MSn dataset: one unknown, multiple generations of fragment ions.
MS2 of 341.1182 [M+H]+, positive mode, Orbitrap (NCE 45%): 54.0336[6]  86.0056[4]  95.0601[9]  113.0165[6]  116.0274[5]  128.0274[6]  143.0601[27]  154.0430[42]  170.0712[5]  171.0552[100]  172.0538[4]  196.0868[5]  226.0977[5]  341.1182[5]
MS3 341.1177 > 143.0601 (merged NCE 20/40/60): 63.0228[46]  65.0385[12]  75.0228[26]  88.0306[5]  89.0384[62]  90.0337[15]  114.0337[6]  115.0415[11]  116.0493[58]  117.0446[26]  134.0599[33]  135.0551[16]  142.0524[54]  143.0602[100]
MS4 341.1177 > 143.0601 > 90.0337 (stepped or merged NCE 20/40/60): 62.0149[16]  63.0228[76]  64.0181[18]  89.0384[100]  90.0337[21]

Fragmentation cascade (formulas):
C16H17N6OS+ -(C7H10N4OS)-> C9H7N2+ -(C3H3N)-> C6H4N+
Formula	C16H16N6OS
Smiles	Cc1nnc(N2CC(NC(=O)c3cccc(-n4cccn4)c3)C2)s1
